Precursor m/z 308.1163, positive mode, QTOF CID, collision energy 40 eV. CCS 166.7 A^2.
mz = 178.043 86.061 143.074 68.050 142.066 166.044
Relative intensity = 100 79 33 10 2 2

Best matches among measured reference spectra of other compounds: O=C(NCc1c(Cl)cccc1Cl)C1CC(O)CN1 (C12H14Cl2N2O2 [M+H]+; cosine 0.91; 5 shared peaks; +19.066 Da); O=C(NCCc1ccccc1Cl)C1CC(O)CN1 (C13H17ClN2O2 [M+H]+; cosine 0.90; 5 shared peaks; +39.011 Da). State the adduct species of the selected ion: [M+H]+. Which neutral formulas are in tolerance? C7H20Cl2FN7O (-0.1 ppm), C15H18ClN3O2 (+0.9 ppm), C9H18F4N3O2P (+5.7 ppm), C10H20F3NO4S (+8.2 ppm); 41 CHNOPSFCl formulas within 10 ppm. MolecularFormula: C15H18ClN3O2. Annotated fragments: 178.043 C10H9ClN+; 143.074 C10H9N+; 86.061 C4H8NO+; 68.050 C4H6N+. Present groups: amide; alcohol; secondary amine; benzene ring; indole; pyrrolidine; aryl chloride. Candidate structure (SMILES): c1(CCNC(=O)C2CC(O)CN2)c[nH]c2ccc(Cl)cc12.
